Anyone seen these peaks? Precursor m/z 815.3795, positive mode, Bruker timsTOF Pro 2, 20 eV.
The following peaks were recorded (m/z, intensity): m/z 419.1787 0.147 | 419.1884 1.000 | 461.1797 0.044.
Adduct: [2M+Na]+
Neutral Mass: 396.1962
Formula: C22H25FN4O2
